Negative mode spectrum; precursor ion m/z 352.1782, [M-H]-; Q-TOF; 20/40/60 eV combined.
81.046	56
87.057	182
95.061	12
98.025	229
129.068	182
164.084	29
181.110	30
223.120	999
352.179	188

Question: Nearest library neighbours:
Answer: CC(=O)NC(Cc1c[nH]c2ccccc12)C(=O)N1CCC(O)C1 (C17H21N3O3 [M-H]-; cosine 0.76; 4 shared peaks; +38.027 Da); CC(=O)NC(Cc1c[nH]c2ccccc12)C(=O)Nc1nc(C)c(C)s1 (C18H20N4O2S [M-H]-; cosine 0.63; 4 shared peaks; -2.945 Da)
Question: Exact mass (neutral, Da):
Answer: 353.1852
Question: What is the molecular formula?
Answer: C19H23N5O2
Question: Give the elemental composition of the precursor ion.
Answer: C19H22N5O2-
Question: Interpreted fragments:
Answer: 223.120 C10H15N4O2-; 129.068 C5H9N2O2-; 98.025 C4H4NO2-
Question: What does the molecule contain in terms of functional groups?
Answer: amide; benzene ring; indole; pyrazole
Question: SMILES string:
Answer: CC(=O)NC(Cc1c[nH]c2ccccc12)C(=O)N(C)Cc1cnn(C)c1
Question: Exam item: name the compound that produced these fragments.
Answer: 2-acetamido-3-(1H-indol-3-yl)-N-methyl-N-[(1-methyl-1H-pyrazol-4-yl)methyl]propanamide
